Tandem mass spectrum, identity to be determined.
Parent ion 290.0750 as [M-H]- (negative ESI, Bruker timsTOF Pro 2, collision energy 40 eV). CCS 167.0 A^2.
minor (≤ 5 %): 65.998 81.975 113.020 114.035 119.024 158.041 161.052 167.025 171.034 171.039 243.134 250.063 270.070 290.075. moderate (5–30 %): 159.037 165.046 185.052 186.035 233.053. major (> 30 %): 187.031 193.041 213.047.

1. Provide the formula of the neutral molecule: C14H11F2N3O2
2. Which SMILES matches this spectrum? CNC(=O)c1cnc(C=Cc2cccc(F)c2F)[nH]c1=O
